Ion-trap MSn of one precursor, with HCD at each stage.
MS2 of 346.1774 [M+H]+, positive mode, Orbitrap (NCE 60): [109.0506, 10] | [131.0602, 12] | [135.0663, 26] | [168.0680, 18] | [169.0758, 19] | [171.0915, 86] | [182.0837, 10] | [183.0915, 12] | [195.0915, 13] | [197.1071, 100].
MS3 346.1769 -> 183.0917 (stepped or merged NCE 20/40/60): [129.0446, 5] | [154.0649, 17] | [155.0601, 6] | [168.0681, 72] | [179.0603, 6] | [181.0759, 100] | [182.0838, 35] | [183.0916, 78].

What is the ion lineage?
C19H20N7+ -(C7H9N5)-> C12H11N2+
- Molecular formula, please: C19H19N7
- Top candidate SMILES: Cc1nnc2c(N3CCC(c4ccc5cccnc5n4)CC3)nccn12
